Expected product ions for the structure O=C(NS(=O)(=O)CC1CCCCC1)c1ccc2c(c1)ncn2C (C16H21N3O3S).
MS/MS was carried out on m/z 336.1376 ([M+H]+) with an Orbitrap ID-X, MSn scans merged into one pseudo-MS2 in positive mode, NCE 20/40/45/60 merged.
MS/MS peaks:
| m/z | height | ion |
| ----- | ----- | ----- |
| 44.0131 | 7 | CH2NO+ |
| 63.0229 | 6 |  |
| 64.0181 | 5 |  |
| 65.0385 | 27 |  |
| 81.0334 | 6 |  |
| 90.0338 | 40 |  |
| 92.0494 | 42 |  |
| 117.0446 | 28 | C7H5N2+ |
| 131.0603 | 23 | C8H7N2+ |
| 132.0681 | 9 | C8H8N2+ |
| 133.0759 | 41 | C8H9N2+ |
| 158.0711 | 100 | C9H8N3+ |
| 159.0552 | 5 | C9H7N2O+ |
| 176.0819 | 97 | C9H10N3O+ |
| 177.0658 | 73 |  |
| 336.1379 | 85 | C16H22N3O3S+ |
